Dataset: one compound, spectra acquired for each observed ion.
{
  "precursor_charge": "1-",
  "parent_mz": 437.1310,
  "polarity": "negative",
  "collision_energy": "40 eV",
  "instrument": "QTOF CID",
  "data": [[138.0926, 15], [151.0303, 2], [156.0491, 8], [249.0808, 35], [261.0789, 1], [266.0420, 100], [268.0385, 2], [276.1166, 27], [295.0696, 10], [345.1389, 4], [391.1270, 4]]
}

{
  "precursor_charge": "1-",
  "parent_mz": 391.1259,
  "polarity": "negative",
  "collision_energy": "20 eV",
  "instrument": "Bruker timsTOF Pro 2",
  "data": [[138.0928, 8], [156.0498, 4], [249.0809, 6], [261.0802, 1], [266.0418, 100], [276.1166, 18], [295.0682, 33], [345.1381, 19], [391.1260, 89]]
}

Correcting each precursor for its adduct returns 392.1328 from 437.1310 as [M+HCOO]-; 392.1332 from 391.1259 as [M-H]-.
Composition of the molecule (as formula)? C20H25ClN2O2S
Fragmentation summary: from the [M+HCOO]- precursor, 295.0696 C14H16ClN2OS-; 266.0420 C13H13ClNOS-; 249.0808 C13H14ClN2O-; 156.0491 C7H10NOS-; 138.0926 C8H12NO-
Any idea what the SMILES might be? O=C(NCC1(c2ccc(Cl)cc2)CC1)C1CSCN1C(=O)C1CCCC1
